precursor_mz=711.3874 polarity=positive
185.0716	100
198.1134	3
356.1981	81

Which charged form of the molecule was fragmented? [2M+H]+. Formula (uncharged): C20H25N3O3. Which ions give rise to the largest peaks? 356.1981 C20H26N3O3+; 198.1134 C10H16NO3+; 185.0716 C11H9N2O+. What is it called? 11-(1-methyl-3-phenyl-1H-pyrazole-4-carbonyl)-3,8-dioxa-11-azaspiro[5.6]dodecane. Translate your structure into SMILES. Cn1cc(C(=O)N2CCOCC3(CCOCC3)C2)c(-c2ccccc2)n1. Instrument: Bruker timsTOF Pro 2. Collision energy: 40 eV. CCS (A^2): 257.6.
